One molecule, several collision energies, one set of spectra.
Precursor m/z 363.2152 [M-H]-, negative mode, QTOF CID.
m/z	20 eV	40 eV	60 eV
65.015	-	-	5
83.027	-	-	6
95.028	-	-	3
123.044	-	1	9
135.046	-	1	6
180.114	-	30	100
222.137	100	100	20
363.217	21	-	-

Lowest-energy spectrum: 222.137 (C10H16N5O-) on top. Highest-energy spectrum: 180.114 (C9H14N3O-) on top.
1. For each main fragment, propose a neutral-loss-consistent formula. 222.137 C10H16N5O-, 180.114 C9H14N3O-
2. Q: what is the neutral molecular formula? C17H28N6O3
3. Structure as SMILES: CN(Cc1cc(=O)[nH]c(N)n1)C1CCN(C(=O)NCC2CCCCO2)C1
